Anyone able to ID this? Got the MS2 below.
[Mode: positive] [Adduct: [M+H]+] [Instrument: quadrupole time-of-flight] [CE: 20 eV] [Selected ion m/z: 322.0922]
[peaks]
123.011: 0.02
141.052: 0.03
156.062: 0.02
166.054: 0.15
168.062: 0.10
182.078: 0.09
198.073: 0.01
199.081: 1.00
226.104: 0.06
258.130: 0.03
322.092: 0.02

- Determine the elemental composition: C13H17F2NO4S
- Structure, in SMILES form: COCCS(=O)(=O)N1CCOC(c2ccc(F)cc2F)C1
